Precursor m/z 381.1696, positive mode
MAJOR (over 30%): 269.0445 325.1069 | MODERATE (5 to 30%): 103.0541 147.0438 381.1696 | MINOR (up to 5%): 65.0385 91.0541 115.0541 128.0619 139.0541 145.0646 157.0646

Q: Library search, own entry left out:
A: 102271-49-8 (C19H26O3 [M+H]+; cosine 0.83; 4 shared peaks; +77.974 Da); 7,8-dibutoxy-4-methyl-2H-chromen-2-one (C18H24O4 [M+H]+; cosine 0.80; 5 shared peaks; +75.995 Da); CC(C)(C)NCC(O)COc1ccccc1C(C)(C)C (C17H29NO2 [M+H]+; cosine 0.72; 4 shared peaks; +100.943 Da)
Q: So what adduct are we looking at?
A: [M+H]+
Q: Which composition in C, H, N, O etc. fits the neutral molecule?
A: C23H24O5
Q: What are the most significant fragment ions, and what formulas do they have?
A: 325.1069 C19H17O5+; 269.0445 C15H9O5+; 91.0541 C7H7+
Q: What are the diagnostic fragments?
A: 91.0541 = benzyl/tropylium
Q: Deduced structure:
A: CC(C)=CCc1c(O)c(CC=C(C)C)c2oc3c(O)cccc3c(=O)c2c1O
Q: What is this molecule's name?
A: 8-Desoxygartanin
Q: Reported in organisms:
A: Garcinia mangostana, Garcinia nigrolineata and others
Q: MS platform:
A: Orbitrap ID-X, MSn scans merged into one pseudo-MS2
Q: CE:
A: NCE 15/20/40/60 merged
